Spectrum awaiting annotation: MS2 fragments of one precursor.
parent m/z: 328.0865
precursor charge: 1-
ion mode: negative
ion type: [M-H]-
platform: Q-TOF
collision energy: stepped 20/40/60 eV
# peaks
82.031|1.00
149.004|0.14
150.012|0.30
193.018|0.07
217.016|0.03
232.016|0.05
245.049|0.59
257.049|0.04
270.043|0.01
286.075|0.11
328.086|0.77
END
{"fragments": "286.075 C15H13ClN3O-, 245.049 C13H10ClN2O-, 217.016 C11H6ClN2O-, 193.018 C9H6ClN2O-, 150.012 C8H5ClN-, 149.004 C8H4ClN-, 82.031 C4H4NO-", "formula": "C17H16ClN3O2", "smiles": "Cc1cc(C2CCCN2C(=O)c2cc3cc(Cl)ccc3[nH]2)no1"}
